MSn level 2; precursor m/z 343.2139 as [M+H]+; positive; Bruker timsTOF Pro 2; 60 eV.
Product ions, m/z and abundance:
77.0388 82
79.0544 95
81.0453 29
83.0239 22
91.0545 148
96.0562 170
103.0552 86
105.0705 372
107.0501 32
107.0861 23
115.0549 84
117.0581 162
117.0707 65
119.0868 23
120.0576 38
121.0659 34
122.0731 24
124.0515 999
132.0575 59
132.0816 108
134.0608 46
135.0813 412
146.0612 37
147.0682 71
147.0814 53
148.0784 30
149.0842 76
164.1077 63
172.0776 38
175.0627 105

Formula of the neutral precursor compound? C19H26N4O2. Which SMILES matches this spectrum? CCC(C)n1nc(NC(=O)N2CCc3c(cccc3OC)C2)cc1C.
